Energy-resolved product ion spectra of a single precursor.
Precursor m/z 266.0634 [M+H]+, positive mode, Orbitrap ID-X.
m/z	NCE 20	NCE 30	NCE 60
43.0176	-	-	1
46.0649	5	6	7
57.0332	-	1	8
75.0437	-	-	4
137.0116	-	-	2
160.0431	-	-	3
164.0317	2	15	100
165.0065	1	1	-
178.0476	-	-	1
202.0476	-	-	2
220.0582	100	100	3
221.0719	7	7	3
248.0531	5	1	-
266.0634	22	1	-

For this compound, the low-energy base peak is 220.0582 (C9H9F3NO2+) and the high-energy base peak is 164.0317 (C6H5F3NO+).
Question: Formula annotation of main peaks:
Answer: 220.0582 C9H9F3NO2+; 164.0317 C6H5F3NO+
Question: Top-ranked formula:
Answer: C10H10F3NO4
Question: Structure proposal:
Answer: CC(O)(Cn1cc(C(F)(F)F)ccc1=O)C(=O)O
